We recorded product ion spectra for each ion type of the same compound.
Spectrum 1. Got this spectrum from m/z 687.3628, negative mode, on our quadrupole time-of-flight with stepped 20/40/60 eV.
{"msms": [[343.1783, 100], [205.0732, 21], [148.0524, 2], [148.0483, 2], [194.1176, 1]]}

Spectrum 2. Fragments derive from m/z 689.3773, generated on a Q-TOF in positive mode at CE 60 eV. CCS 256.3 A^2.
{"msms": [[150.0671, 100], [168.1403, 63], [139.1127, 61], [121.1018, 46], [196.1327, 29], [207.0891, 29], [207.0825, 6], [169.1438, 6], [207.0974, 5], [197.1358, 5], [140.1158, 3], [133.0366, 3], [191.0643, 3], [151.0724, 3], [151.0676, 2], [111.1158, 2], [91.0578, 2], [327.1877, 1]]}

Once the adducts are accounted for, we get 344.1850 from 687.3628 as [2M-H]-; 344.1850 from 689.3773 as [2M+H]+.
Q: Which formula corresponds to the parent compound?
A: C18H24N4O3
Q: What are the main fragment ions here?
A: from the [2M-H]- precursor, 343.1783 C18H23N4O3-; 205.0732 C9H9N4O2-
Q: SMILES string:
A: O=C(CCC1CCCCC1)NCC(=O)Nc1ccc2[nH]c(=O)[nH]c2c1
